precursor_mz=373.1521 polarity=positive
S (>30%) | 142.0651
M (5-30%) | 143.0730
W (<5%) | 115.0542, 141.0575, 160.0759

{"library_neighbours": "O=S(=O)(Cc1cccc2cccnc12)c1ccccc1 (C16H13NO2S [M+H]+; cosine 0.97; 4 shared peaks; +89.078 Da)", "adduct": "[M+H]+", "formula": "C19H16N8O", "class": "Organoheterocyclic compounds > Quinolines and derivatives", "smiles": "OCCn1cc(-c2cnc3nnn(Cc4ccc5ncccc5c4)c3n2)cn1", "instrument": "Orbitrap ID-X", "collision_energy": "60% (normalized)"}
